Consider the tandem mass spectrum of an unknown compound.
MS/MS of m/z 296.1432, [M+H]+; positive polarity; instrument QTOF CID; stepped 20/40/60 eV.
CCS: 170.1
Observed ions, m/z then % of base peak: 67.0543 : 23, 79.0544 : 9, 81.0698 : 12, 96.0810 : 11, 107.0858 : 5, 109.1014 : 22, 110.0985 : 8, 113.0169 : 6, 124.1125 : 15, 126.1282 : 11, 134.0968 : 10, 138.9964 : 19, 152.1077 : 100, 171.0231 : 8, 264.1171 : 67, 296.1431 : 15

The [M+H]+ assignment implies a neutral mass of 296.1432 - 1.0073 = 295.1359 Da.
10 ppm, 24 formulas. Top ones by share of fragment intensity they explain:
C14H21N3O2S +1.6 ppm, 95%
C11H22FN3O3S -2.3 ppm, 86%
C9H16F3N7O -3.1 ppm, 87%
C12H23FNO4P +3.6 ppm, 95%
C16H22ClNO2 +6.8 ppm, 87%
Coverage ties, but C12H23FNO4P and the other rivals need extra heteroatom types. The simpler C14H21N3O2S is right (+1.6 ppm; RDBE 6).
Explaining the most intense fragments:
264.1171 C13H18N3OS+, loss of methanol (CH4O)
152.1077 C9H14NO+, loss of C5H8N2OS
138.9964 C5H3N2OS+, loss of C9H19NO
109.1014 C8H13+, loss of C6H9N3O2S
67.0543 C5H7+, loss of C9H15N3O2S
Bond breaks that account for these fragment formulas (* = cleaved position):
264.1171 *Cc1csc(NC(=O)N2CCCC2C2CCC2)n1
152.1077 *C(=O)N1CCCC1C1CCC1
138.9964 *Cc1csc(NC(*)=O)n1
109.1014 *CCCC(*)C1CCC1
Correct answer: COCc1csc(NC(=O)N2CCCC2C2CCC2)n1 with formula C14H21N3O2S
